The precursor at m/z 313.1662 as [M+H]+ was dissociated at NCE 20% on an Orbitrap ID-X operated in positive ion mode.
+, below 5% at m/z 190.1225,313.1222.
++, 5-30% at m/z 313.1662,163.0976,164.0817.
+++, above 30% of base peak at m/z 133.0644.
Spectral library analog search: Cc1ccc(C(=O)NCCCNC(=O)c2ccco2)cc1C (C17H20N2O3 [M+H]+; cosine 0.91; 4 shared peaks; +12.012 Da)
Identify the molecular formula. C17H20N4O2
Fragment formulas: 164.0817 C8H10N3O+, 163.0976 C8H11N4+, 133.0644 C9H9O+
Notes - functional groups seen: amide, benzene ring
Proposed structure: Cc1ccc(C(=O)NCCCNC(=O)c2cnccn2)cc1C
